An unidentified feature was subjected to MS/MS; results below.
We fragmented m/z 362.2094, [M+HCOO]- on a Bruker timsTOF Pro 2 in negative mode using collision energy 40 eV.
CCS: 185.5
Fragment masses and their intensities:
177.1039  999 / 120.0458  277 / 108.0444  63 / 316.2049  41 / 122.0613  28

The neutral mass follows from [M+HCOO]- as 362.2094 - 44.9982 = 317.2112 Da.
Mass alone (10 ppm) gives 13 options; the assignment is C18H27N3O2, error +2.7 ppm, RDBE 7.
Explained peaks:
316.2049 C18H26N3O2-, loss of formic acid from the adduct (CH2O2)
177.1039 C10H13N2O-, loss of C9H15NO3
120.0458 C7H6NO-, loss of C12H22N2O3
108.0444 C6H6NO-, loss of C13H22N2O3
Formula C18H27N3O2 - structure CC1(C)CCCC1NC(=O)N1CCN(c2cccc(O)c2)CC1.
